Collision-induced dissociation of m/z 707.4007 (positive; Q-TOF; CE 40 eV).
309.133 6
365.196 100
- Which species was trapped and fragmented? [2M+Na]+
- Which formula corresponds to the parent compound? C19H26N4O2
- Main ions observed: 309.133 C15H18N4NaO2+
- Top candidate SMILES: CCCOc1ccc2c(c1)CCN(C(=O)c1cn(C(C)(C)C)nn1)C2
- Name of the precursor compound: 2-(1-tert-butyl-1H-1,2,3-triazole-4-carbonyl)-6-propoxy-1,2,3,4-tetrahydroisoquinoline
